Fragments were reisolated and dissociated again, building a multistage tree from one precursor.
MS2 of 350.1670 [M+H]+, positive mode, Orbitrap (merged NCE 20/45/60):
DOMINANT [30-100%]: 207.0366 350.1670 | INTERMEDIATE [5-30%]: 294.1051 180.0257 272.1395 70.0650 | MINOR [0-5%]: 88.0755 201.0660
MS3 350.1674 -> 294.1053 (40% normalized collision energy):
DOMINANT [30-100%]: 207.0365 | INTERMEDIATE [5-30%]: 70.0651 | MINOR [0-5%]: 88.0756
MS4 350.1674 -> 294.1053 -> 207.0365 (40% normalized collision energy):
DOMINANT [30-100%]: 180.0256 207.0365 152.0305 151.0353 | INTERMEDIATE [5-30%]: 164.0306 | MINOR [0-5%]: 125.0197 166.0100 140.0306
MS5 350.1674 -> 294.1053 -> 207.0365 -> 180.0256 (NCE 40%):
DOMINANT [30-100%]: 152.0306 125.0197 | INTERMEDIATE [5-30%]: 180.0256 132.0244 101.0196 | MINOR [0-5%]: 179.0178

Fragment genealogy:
C18H22F2N3O2+ -(C4H8)-> C14H14F2N3O2+ -(C4H9NO)-> C10H5F2N2O+ -(CHN)-> C9H4F2NO+
{"formula": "C18H21F2N3O2", "smiles": "CC1(O)CN(C(=O)c2cn(C(C)(C)C)nc2-c2ccc(F)cc2F)C1"}
